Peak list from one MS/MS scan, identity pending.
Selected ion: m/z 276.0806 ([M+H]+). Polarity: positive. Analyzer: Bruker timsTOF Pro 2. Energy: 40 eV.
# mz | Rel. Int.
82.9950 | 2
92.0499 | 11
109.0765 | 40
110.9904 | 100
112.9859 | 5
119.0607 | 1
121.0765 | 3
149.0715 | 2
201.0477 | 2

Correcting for [M+H]+, the parent compound comes out at 276.0806 - 1.0073 = 275.0733 Da.
Of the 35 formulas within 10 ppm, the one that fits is C13H13N3O2S (+1.7 ppm, RDBE 9).
With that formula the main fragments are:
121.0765 C7H9N2+, loss of C6H5NO2S
110.9904 C5H3OS+, loss of C8H11N3O
109.0765 C6H9N2+, loss of C7H5NO2S
92.0499 C6H6N+, loss of C7H8N2O2S
Possible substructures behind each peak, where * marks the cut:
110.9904 *C(=O)c1cccs1
109.0765 *Nc1cc(C)ccn1
92.0499 *c1cc(C)ccn1
Note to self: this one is c1cc(C)cc(NC(=O)CNC(=O)c2cccs2)n1, C13H13N3O2S.
